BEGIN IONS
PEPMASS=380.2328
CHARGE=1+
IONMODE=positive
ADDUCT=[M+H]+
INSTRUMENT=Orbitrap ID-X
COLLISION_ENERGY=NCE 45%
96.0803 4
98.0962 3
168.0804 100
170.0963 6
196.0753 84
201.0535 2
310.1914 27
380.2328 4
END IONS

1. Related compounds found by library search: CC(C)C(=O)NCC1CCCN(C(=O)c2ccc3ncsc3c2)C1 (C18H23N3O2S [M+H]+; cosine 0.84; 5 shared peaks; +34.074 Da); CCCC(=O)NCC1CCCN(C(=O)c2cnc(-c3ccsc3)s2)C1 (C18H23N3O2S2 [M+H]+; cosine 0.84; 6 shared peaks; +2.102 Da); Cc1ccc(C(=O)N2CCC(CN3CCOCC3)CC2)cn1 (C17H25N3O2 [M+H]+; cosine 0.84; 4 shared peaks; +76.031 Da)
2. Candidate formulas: C13H27F2N9O2 (-0.1 ppm), C20H33ClF3N (+0.4 ppm), C23H29N3O2 (-1.2 ppm), C16H29N9S (-3.0 ppm); 17 CHNOPSFCl formulas within 5 ppm
3. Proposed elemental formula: C23H29N3O2
4. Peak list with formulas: 310.1914 C19H24N3O+, 196.0753 C13H10NO+, 168.0804 C12H10N+
5. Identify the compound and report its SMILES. CC(C)C(=O)NCC1CCCN(C(=O)c2c3c(nc4ccccc24)CCC3)C1
